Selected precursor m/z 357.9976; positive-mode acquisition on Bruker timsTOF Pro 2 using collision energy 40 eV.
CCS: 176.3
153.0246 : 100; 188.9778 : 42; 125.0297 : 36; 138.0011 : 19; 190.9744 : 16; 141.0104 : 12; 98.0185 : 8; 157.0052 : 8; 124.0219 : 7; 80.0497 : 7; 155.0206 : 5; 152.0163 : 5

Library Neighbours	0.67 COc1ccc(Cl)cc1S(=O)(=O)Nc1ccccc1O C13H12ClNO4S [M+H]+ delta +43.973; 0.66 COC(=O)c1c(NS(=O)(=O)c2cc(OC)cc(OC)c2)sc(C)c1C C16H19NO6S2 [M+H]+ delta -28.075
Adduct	[M+H-CH3OH]+
Formula	C15H16ClNO5S2
Precursor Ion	C14H13ClNO4S2+
Fragments	188.9778 C7H6ClO2S+, 153.0246 C7H7NOS+, 152.0163 C7H6NOS+, 141.0104 C7H6ClO+, 138.0011 C6H4NOS+, 125.0297 C6H7NS+, 124.0219 C6H6NS+
Groups	ester; methoxy; sulfonamide; benzene ring; thiophene; aryl chloride
Smiles	COC(=O)c1c(NS(=O)(=O)c2ccc(OC)c(Cl)c2)sc(C)c1C
